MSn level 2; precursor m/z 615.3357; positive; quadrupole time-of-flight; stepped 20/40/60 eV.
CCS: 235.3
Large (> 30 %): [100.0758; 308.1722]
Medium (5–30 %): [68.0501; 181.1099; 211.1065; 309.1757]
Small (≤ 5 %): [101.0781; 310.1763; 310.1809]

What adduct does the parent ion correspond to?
[2M+H]+
Which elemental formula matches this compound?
C14H21N5O3
What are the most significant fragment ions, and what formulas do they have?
308.1722 C14H22N5O3+; 211.1065 C10H15N2O3+; 181.1099 C8H13N4O+; 100.0758 C5H10NO+; 68.0501 C4H6N+
double_bond_equivalents:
7
Anyone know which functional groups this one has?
amide, lactam, methoxy, secondary amine, piperazine, pyrrolidine, pyrazole
Best-matching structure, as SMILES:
COC1CNC(C(=O)N2CCN(c3cnn(C)c3)C(=O)C2)C1
